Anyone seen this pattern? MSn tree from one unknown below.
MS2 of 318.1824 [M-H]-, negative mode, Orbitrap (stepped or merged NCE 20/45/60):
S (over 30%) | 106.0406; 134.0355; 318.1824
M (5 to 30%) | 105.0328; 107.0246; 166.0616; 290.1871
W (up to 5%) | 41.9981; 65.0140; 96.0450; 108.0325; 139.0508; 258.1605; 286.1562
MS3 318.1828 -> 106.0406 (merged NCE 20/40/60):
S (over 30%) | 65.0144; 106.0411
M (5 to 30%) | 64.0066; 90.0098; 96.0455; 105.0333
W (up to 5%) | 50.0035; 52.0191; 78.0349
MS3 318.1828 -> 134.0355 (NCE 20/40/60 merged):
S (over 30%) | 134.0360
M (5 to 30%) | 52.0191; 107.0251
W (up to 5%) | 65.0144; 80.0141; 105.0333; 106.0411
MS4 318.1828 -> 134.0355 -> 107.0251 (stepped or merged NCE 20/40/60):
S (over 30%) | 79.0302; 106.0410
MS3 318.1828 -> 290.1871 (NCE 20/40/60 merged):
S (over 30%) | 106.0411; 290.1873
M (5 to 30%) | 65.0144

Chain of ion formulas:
C17H24N3O3- -(C12H20O3)-> C5H4N3-
C17H24N3O3- -(C11H20O2)-> C6H4N3O- -(CHN)-> C5H3N2O-
C17H24N3O3- -(CO)-> C16H24N3O2-
{"formula": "C17H25N3O3", "smiles": "COC(=O)C1c2cn[nH]c2CN1C(=O)CCC1CCCCCC1"}
